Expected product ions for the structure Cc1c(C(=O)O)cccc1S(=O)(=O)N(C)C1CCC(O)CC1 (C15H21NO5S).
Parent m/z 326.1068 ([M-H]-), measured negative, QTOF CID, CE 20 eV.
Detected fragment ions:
184.044|1.00
326.108|0.78
155.017|0.58
192.070|0.15
126.092|0.03
